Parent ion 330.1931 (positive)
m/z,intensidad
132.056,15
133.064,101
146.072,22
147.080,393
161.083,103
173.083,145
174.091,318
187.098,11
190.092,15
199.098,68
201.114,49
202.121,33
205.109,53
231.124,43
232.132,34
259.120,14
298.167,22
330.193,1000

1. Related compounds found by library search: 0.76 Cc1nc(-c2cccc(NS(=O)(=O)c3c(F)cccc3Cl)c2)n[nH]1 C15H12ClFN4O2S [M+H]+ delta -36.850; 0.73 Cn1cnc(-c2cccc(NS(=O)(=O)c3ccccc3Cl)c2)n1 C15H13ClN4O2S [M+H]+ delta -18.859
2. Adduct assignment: [M+H]+
3. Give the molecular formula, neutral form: C17H23N5O2
4. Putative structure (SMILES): COC1CC(C(=O)N2CCCC2)N(c2ccnc3c2cnn3C)C1
5. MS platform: Bruker timsTOF Pro 2
6. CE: 20/40/60 eV combined
7. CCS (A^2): 177.5
